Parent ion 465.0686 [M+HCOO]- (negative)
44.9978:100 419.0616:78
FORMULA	C19H21IN2O
PRECURSOR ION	C20H22IN2O3-
CLASS	Organoheterocyclic compounds > Piperidines > Benzylpiperidines
NAME	4-IBP
SMILES	O=C(NC1CCN(Cc2ccccc2)CC1)c1ccc(I)cc1
INSTRUMENT	Orbitrap ID-X
COLLISION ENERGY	20% (normalized)
